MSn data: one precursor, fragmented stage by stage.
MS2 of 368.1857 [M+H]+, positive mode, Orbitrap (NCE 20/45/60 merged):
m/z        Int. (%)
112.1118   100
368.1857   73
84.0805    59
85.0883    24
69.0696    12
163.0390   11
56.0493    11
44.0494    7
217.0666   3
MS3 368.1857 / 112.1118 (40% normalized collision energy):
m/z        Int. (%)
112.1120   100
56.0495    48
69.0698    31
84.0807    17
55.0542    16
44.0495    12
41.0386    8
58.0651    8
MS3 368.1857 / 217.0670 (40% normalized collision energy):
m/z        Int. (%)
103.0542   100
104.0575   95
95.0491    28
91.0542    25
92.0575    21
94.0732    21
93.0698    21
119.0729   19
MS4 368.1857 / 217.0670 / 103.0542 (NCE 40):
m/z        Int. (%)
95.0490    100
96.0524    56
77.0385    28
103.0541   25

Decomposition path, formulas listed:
C22H26NO4+, minus C15H12O4 gives C7H14N+
formula: C22H25NO4
smiles: COC(=O)c1ccccc1C(=O)c1ccc(OCCN2CCCCC2)cc1
name: Pitofenone
